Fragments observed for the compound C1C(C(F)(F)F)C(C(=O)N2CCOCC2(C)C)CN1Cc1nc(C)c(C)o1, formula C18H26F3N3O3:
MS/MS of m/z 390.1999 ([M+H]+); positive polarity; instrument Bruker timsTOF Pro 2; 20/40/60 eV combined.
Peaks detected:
above 30% of base peak: 110.0608, 390.2009 | 5-30%: 150.0532, 209.0902, 281.1480, 293.1481 | below 5%: 130.0466, 178.0484, 180.0638, 201.0842, 221.0906, 275.1005
